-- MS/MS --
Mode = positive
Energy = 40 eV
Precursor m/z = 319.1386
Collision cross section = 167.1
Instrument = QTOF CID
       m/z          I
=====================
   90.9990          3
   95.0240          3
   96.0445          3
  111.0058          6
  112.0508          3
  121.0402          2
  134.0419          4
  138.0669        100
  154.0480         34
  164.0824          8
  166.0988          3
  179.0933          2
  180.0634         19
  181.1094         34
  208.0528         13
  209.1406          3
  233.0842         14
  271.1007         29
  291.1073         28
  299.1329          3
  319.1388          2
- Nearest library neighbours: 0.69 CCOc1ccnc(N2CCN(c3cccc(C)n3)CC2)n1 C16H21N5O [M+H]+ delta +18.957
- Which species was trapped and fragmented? [M+H]+
- Give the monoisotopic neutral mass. 318.1304
- Best-fit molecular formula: C13H17F3N4O2
- Candidate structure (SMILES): CCOc1ccnc(N2CCN(C(=O)CC(F)(F)F)CC2)n1
